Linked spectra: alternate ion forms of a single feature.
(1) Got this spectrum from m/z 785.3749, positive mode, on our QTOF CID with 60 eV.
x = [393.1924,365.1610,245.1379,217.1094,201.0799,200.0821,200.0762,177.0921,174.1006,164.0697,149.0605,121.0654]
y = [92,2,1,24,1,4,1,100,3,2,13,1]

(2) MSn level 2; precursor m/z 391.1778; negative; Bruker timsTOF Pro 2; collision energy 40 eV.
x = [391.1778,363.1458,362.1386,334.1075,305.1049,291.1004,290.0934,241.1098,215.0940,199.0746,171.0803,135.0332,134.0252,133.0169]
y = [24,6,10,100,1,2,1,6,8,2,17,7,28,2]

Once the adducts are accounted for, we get 392.1838 from 785.3749 as [2M+H]+, 392.1851 from 391.1778 as [M-H]-.
FORMULA	C22H24N4O3
FRAGMENTS	from the [M-H]- precursor, 363.1458 C20H19N4O3-, 362.1386 C20H18N4O3-, 334.1075 C18H14N4O3-, 241.1098 C13H13N4O-, 215.0940 C11H11N4O-
SMILES	CCOc1ccc2c(c1)C(NC(=O)c1ccc(-c3n[nH]c(CC)n3)cc1)CCO2
